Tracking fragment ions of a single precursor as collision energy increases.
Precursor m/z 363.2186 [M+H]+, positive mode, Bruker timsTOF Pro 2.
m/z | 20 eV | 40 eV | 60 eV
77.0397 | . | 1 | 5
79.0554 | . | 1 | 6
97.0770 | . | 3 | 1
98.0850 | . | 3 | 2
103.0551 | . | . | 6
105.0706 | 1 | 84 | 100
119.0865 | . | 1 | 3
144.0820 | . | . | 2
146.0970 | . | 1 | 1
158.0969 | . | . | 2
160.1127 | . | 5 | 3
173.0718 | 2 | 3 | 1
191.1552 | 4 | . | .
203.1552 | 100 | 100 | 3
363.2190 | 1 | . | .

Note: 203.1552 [C13H19N2+] is the top peak at low CE, replaced by 105.0706 [C8H9+] once the energy is high.
What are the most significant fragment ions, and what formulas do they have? 203.1552 C13H19N2+, 105.0706 C8H9+
Proposed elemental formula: C22H26N4O
Resolved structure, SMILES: Cc1ccccc1CN1CCN(CCc2nc3ccccc3c(=O)[nH]2)CC1
